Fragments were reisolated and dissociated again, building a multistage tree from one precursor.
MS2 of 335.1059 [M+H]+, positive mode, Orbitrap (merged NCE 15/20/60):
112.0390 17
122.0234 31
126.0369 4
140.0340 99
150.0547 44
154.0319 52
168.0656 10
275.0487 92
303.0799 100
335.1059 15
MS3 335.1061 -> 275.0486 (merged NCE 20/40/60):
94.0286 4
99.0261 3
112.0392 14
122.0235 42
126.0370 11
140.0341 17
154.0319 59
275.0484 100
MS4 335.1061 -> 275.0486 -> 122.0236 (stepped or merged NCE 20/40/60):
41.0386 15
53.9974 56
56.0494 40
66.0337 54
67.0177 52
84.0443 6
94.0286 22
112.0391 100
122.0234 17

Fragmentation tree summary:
C16H19N2O4S+ -(C3H8O)-> C13H11N2O3S+ -(C7H7NOS)-> C6H4NO2+
Q: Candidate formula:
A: C16H18N2O4S
Q: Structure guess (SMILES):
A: CCOc1ncccc1C(=O)Nc1sc(C)c(C)c1C(=O)OC
